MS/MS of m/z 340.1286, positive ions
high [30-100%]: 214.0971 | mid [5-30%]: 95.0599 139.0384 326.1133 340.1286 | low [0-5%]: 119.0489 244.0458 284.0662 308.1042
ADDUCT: [M+H]+
CANDIDATE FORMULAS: C12H18N7O3P (+1.3 ppm), C18H17N3O4 (-1.7 ppm), C11H23ClN5O3P (-4.1 ppm), C8H18ClF4N7O (+4.6 ppm); 31 CHNOPSFCl formulas within 5 ppm
FORMULA: C18H17N3O4
SMILES: COC(=O)c1ccc(Cn2nc(C3CC3)n(-c3ccccc3)c2=O)o1
INSTRUMENT: Orbitrap ID-X
COLLISION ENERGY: NCE 20
